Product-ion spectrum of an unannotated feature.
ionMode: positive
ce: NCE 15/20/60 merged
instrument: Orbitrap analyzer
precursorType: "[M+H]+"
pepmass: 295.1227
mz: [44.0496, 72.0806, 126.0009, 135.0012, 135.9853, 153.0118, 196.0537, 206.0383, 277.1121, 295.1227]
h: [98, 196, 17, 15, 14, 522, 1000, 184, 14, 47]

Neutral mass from [M+H]+: 295.1227 - 1.0073 = 294.1154 Da.
At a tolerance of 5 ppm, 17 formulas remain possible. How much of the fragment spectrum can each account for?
C13H18N4O2S +1.3 ppm, 100%
C12H20ClFN2O3 +2.6 ppm, 98%
C11H20FN2O4P +3.2 ppm, 98%
C8H19ClN8S +4.2 ppm, 99%
Coverage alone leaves C13H18N4O2S and C8H19ClN8S tied. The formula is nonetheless C13H18N4O2S (+1.3 ppm, RDBE 7).
Fragment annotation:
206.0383 C9H8N3OS+, loss of C4H11NO
196.0537 C8H10N3OS+, loss of C5H9NO
153.0118 C6H5N2OS+, loss of C7H14N2O
72.0806 C4H10N+, loss of C9H9N3O2S
44.0496 C2H6N+, loss of C11H13N3O2S
Portions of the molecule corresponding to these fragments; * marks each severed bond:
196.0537 *N(C)Cc1nc(=O)c2sccc2[nH]1
153.0118 *c1nc(=O)c2sccc2[nH]1
72.0806 *C(N)CCC
Correct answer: CCCC(N)C(=O)N(C)Cc1nc(=O)c2sccc2[nH]1 with formula C13H18N4O2S
